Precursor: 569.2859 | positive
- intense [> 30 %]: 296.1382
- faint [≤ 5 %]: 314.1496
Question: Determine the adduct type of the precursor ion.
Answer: [2M+Na]+
Question: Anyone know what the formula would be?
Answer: C15H19N3O2
Question: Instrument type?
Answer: Bruker timsTOF Pro 2
Question: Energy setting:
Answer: 20 eV
Question: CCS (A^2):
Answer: 241.4
